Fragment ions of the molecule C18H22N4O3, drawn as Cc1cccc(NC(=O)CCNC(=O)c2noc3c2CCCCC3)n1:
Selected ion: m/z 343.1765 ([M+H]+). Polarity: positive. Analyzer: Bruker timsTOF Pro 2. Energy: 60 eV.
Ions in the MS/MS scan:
STRONG, 30-100%: [164.071; 109.076; 92.050]
MEDIUM, 5-30%: [148.076; 145.076; 136.076; 121.076; 120.081; 118.065; 108.081; 94.066; 93.070; 91.054; 81.070; 80.049; 79.054; 77.038; 65.038]
WEAK, 0-5%: [163.086; 103.054]
Ion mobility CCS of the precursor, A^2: 186.3
